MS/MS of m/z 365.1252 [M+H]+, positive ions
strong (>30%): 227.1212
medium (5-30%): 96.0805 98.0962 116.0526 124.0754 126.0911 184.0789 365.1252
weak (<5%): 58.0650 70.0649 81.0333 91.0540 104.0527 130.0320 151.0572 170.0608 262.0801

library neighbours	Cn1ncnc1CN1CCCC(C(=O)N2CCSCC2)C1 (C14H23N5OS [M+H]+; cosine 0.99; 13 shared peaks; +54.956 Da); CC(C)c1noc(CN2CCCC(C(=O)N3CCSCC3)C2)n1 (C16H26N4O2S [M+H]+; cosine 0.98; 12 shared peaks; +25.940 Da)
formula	C14H19F3N4O2S
precursor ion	C14H20F3N4O2S+
smiles	C1CCN(Cc2nnc(C(F)(F)F)o2)CC1C(=O)N1CCSCC1
instrument	Orbitrap ID-X
collision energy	merged NCE 20/30/60
